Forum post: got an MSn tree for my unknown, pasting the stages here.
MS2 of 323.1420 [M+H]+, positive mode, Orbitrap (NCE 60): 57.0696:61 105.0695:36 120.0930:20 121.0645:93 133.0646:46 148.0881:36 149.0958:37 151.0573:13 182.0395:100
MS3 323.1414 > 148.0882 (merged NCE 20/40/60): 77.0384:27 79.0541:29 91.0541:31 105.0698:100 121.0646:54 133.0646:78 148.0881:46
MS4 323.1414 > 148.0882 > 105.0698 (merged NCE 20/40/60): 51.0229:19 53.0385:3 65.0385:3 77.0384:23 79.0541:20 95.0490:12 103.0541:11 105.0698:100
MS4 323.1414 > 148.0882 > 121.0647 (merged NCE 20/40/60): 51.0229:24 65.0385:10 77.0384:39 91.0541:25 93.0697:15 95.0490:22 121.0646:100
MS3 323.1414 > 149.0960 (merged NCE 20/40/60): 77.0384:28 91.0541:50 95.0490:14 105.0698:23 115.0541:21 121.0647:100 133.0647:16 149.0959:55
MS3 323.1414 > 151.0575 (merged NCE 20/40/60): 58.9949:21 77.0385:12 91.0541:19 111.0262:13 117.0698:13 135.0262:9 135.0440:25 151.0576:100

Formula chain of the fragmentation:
C16H23N2O3S+ -(C6H11N2O2S)-> C10H12O+ -(C2H3O)-> C8H9+
C16H23N2O3S+ -(C6H11N2O2S)-> C10H12O+ -(C2H3)-> C8H9O+
C16H23N2O3S+ -(C6H10N2O2S)-> C10H13O+
C16H23N2O3S+ -(C7H12N2O3)-> C9H11S+
Formula: C16H22N2O3S. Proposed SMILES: CCOc1ccc(C(C)(C)C)cc1S(=O)(=O)n1ccc(C)n1.
